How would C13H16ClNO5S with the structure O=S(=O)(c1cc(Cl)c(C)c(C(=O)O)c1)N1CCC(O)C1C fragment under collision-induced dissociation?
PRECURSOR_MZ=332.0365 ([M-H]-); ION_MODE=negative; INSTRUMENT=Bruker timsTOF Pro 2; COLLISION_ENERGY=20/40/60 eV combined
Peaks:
125.0166 13.5, 188.9785 61.2, 203.9895 26.8, 260.0159 100.0, 288.0471 82.2, 332.0374 22.5
CCS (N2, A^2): 167.9
